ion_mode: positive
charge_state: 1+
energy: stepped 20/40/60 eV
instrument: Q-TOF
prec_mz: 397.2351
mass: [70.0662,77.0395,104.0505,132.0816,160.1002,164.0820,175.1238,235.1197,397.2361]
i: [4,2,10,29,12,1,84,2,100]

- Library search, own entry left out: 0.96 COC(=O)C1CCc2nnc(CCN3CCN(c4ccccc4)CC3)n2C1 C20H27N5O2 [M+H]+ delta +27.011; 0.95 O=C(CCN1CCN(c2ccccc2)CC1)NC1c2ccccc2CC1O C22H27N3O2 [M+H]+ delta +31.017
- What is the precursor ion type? [M+H]+
- Which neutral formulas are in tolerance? C21H28N6O2 (+1.1 ppm), C17H34ClFN4O3 (-6.4 ppm), C20H35ClF2O3 (+8.9 ppm); 55 CHNOPSFCl formulas within 10 ppm
- Give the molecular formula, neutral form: C21H28N6O2
- Major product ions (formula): 175.1238 C11H15N2+, 160.1002 C10H12N2+, 132.0816 C9H10N+, 104.0505 C7H6N+, 70.0662 C4H8N+
- Product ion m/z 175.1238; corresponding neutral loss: C10H14N4O2
- Top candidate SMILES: Cn1cc(N2CCC(NC(=O)CCN3CCN(c4ccccc4)CC3)C2=O)cn1
- What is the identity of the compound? N-[1-(1-methyl-1H-pyrazol-4-yl)-2-oxopyrrolidin-3-yl]-3-(4-phenylpiperazin-1-yl)propanamide
